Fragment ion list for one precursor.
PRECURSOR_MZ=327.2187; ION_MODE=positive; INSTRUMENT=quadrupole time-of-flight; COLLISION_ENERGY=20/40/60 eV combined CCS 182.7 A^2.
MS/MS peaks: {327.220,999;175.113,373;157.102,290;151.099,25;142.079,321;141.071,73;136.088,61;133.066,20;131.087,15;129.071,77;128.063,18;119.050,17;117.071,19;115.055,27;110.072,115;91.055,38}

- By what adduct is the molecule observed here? [M+H]+
- Theoretical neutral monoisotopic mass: 326.2107
- Any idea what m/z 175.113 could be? C12H15O+
- Single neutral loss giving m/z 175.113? C7H12N4
- Which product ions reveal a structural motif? 91.055 = benzyl/tropylium
- Neutral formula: C19H26N4O
- Hydrogen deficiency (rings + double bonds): 9
- Which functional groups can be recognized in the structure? amide; benzene ring
- Output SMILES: CC(NC(=O)c1ccccc1CC(C)(C)C)c1nnc2n1CCC2
